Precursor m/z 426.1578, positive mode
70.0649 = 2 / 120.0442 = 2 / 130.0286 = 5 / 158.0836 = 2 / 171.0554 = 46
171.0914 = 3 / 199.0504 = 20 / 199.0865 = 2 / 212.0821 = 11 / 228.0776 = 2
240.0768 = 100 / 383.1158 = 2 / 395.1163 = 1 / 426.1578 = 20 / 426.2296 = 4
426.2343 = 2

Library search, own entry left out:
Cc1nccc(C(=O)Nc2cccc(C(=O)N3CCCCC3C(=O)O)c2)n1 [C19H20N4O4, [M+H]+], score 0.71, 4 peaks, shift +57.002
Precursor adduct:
[M+H-H2O]+
Formula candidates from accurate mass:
C19H27F2N5OS2 (-3.2 ppm), C15H24F3N5O7 (-3.8 ppm), C24H21N5O4 (+3.9 ppm), C21H31ClFN3S2 (-4.8 ppm); 98 CHNOPSFCl formulas within 5 ppm
Formula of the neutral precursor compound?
C24H21N5O4
What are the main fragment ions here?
240.0768 C13H10N3O2+; 212.0821 C12H10N3O+; 199.0504 C11H7N2O2+; 171.0554 C10H7N2O+; 130.0286 C8H4NO+
Likely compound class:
Organoheterocyclic compounds > Diazanaphthalenes > Benzodiazines
What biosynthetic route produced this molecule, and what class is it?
Alkaloids > Anthranilic acid alkaloids > Quinazoline alkaloids
Compound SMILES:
CC1NC2N(C1=O)c1ccccc1C21CC2C(=O)N(C)C(O1)c1nc3ccccc3c(=O)n12
Name:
Cottoquinazoline F
Where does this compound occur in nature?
Aspergillus fischeri
Which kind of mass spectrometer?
Orbitrap ID-X
Energy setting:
merged NCE 20/30/60
